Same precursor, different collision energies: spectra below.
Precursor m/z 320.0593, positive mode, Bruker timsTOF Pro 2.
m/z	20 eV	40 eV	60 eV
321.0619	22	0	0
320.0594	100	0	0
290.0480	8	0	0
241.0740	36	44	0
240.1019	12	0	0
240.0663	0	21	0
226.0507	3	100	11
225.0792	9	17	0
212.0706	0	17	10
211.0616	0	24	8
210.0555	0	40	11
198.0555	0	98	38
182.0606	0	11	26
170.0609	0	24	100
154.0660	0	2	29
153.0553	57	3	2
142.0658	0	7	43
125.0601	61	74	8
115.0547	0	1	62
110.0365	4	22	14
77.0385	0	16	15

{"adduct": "[M+H-CH3OH]+", "formula": "C16H17NO6S", "smiles": "COc1ccc(OC)c(S(=O)(=O)Nc2cccc(C(=O)OC)c2)c1", "name": "methyl 3-(2,5-dimethoxybenzenesulfonamido)benzoate"}
